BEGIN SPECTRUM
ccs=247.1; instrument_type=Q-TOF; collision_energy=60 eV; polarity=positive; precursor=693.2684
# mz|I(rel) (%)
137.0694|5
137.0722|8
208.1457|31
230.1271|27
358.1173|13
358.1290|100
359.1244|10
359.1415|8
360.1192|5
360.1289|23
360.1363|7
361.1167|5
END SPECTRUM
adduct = [2M+Na]+
neutral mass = 335.1401
formula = C17H22ClN3O2
fragments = 358.1290 C17H22ClN3NaO2+; 230.1271 C11H17N3NaO+
rdbe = 8
groups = amide, benzene ring, pyrazole, aryl chloride
smiles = CCC(CNC(=O)c1c(C)nn(C)c1C)Oc1ccccc1Cl
